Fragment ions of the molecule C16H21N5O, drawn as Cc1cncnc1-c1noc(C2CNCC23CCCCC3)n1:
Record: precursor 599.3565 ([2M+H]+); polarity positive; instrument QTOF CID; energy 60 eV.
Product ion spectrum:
95.0864:31
135.0669:148
137.0962:61
138.1282:219
166.1235:201
257.1397:142
271.1555:152
300.1823:1000
Collision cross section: 242.9
